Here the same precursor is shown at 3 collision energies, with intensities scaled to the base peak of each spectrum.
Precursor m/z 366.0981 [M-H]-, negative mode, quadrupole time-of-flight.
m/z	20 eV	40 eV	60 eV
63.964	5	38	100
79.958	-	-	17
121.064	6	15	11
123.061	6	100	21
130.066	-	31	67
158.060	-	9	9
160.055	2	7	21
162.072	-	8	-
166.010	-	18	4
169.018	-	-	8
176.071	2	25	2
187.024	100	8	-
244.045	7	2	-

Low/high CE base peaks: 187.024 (C8H8FO2S-) / 63.964 (O2S-).
Major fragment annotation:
187.024 C8H8FO2S-, 160.055 C10H7FN-, 130.066 C9H8N-, 123.061 C8H8F-, 79.958 O3S-, 63.964 O2S-
Determine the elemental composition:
C18H19F2NO3S
Predicted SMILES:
Cc1ccc(CS(=O)(=O)N2CC(O)CC2c2cccc(F)c2)c(F)c1
Best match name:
1-[(2-fluoro-4-methylphenyl)methanesulfonyl]-5-(3-fluorophenyl)pyrrolidin-3-ol
